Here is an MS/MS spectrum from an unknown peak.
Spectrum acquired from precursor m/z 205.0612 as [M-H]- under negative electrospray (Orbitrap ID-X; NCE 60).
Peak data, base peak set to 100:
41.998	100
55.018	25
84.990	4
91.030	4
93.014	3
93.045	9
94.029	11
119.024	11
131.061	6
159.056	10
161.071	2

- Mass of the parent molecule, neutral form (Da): 206.0691
- What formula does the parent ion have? C10H9N2O3-
- Identify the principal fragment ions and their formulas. 159.056 C9H7N2O-, 119.024 C6H3N2O-, 94.029 C5H4NO-, 55.018 C3H3O-, 41.998 CNO-
- What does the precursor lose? CH2O2 (formic acid (or H2O + CO)) to 159.056
- What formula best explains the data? C10H10N2O3
- What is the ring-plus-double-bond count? 7
- In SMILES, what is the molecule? CC1(C(=O)O)CC(=O)N=C2C=CC=CN21
